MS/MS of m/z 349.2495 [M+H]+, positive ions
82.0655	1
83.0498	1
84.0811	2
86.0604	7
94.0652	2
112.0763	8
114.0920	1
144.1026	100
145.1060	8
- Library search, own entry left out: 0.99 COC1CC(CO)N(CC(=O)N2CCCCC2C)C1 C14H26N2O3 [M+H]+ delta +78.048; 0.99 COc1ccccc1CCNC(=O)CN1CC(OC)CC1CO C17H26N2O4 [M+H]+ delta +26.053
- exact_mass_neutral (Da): 348.2413
- Top-ranked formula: C20H32N2O3
- Annotate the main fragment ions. 144.1026 C7H14NO2+; 112.0763 C6H10NO+; 86.0604 C4H8NO+
- Compound: N-[2-(4-tert-butylphenyl)ethyl]-2-[(2S,4R)-2-(hydroxymethyl)-4-methoxypyrrolidin-1-yl]acetamide
- In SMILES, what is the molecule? COC1CC(CO)N(CC(=O)NCCc2ccc(C(C)(C)C)cc2)C1
- MS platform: Bruker timsTOF Pro 2
- Collision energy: 40 eV
- CCS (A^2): 188.7
